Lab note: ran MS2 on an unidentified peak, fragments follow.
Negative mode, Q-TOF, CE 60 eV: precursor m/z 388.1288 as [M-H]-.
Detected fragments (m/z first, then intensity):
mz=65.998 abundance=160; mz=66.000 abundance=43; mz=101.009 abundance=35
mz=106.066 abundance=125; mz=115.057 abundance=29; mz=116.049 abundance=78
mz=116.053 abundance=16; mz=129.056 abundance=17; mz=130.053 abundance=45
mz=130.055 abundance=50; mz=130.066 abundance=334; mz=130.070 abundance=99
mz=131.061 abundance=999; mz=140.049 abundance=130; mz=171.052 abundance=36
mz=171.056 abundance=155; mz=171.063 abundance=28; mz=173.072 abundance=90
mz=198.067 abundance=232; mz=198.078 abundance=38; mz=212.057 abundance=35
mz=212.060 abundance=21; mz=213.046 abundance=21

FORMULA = C20H18F3N3O2
RDBE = 12
SMILES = Cc1ccc(-n2[nH]c(C(=O)NC(Cc3ccccc3)C(F)(F)F)cc2=O)cc1
